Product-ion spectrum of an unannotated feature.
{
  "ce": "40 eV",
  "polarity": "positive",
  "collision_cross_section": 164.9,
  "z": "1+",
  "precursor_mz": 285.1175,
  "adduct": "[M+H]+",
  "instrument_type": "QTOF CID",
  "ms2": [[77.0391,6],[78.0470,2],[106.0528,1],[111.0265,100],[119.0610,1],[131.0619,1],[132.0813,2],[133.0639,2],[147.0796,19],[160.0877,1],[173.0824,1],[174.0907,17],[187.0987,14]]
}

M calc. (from [M+H]+): 285.1175 - 1.0073 = 284.1102 Da
Mass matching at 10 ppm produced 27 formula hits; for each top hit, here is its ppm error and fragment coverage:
C12H17FN4OS -1.7 ppm, 100%
C15H16N4S +2.3 ppm, 100%
C14H18ClFN2O +3.7 ppm, 100%
C14H21ClN2S -4.1 ppm, 100%
C12H14F2N4O2 +6.1 ppm, 100%
Tied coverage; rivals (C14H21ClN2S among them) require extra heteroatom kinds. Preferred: C15H16N4S, +2.3 ppm, RDBE 10.
Explaining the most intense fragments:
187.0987 C10H11N4+, loss of C5H6S
174.0907 C9H10N4+, loss of C6H7S
111.0265 C6H7S+, loss of C9H10N4
77.0391 C6H5+, loss of C9H12N4S; phenyl
Substructure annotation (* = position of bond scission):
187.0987 *CNc1cccc(-c2n[nH]c(C)n2)c1
174.0907 *Nc1cccc(-c2n[nH]c(C)n2)c1
111.0265 *Cc1ccc(C)s1
77.0391 *c1cccc(*)c1
Output: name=3-(5-methyl-1H-1,2,4-triazol-3-yl)-N-[(5-methylthiophen-2-yl)methyl]aniline; formula=C15H16N4S; smiles=Cc1nc(-c2cccc(NCc3ccc(C)s3)c2)n[nH]1
